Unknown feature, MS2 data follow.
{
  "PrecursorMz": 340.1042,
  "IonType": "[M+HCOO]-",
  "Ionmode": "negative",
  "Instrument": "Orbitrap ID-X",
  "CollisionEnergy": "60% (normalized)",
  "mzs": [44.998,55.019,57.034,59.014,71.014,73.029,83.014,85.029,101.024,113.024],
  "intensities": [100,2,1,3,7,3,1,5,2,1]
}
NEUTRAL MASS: 295.1056
PRECURSOR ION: C15H18NO8-
FRAGMENTS: 85.029 C4H5O2-; 71.014 C3H3O2-; 44.998 CHO2-
DIAGNOSTIC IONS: 59.014 = acetate or sugar cross-ring ion
FORMULA: C14H17NO6
RDBE: 7
CLASS: Organic oxygen compounds > Organooxygen compounds > Carbohydrates and carbohydrate conjugates
NP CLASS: Amino acids and Peptides > Amino acid glycosides
GROUPS: alcohol, nitrile, glycoside, benzene ring
SMILES: N#CC(OC1OC(CO)C(O)C(O)C1O)c1ccccc1
NAME: Prulaurasin
REPORTED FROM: Passiflora edulis, Sambucus nigra and others
